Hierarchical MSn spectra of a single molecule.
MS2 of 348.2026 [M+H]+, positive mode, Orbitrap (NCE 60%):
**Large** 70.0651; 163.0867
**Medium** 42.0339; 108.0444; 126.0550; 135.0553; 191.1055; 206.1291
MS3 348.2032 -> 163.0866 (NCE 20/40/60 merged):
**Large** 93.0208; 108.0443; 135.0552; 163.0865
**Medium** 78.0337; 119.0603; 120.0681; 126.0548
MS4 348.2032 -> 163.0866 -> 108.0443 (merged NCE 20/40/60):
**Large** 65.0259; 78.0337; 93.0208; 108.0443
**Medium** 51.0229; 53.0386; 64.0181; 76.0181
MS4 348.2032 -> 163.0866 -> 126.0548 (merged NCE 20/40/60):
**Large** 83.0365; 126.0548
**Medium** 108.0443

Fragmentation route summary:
C17H26N5O3+ -(C8H15N3O2)-> C9H11N2O+ -(C3H5N)-> C6H6NO+
Formula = C17H25N5O3
Smiles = CCOC(C)c1noc(CN2CCN(c3cncc(OC)c3)CC2)n1
